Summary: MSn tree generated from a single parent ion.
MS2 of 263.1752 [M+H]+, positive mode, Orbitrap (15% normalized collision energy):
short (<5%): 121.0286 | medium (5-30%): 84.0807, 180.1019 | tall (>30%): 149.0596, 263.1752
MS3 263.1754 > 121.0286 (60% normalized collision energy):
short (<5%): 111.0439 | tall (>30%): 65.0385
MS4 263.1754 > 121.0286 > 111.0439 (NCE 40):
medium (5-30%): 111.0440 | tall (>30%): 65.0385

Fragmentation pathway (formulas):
C15H23N2O2+ -(C8H18N2)-> C7H5O2+
Formula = C15H22N2O2
Smiles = CCOc1ccc(C(=O)N(C)C2CCNCC2)cc1
Name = 4-ethoxy-N-methyl-N-piperidin-4-ylbenzamide
